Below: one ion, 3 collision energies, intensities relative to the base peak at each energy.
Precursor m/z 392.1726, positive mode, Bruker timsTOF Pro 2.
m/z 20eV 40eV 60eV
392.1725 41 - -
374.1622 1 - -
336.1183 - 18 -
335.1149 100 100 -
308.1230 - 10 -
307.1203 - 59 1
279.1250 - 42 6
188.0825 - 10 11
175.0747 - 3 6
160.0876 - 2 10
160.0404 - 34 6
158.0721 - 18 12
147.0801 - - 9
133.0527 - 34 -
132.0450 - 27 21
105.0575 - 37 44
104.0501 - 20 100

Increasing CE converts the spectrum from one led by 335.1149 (C18H15N4O3+) to one led by 104.0501 (C7H6N+).
adduct	[M+H]+
formula	C21H21N5O3
smiles	Cn1cnc(-c2ccc(OCC(=O)Nc3cccc(C(=O)NC4CC4)c3)cc2)n1
name	N-cyclopropyl-3-{2-[4-(1-methyl-1H-1,2,4-triazol-3-yl)phenoxy]acetamido}benzamide
